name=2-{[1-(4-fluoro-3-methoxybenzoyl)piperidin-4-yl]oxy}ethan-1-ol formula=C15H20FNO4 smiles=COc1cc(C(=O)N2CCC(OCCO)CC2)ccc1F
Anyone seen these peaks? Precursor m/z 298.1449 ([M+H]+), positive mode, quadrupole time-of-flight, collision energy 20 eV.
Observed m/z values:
strong (>30%): 153.0354 236.1088
medium (5-30%): 139.0560 298.1456
Ion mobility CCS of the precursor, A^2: 169.4
